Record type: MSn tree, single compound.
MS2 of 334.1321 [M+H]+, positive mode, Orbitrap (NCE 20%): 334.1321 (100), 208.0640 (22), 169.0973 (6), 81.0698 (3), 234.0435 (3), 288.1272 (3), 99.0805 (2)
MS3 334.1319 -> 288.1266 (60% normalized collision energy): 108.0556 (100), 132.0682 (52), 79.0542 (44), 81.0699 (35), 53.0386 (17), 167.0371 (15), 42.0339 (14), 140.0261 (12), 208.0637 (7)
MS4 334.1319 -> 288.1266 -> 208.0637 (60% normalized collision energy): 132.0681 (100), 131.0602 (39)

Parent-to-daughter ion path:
C17H21ClN3O2+ -(CH2O2)-> C16H19ClN3+ -(C6H8)-> C10H11ClN3+
Formula	C17H20ClN3O2
Smiles	n1(-c2ccc(Cl)cc2)nc(C)cc1NC(=O)C1CCC(C)(C)O1
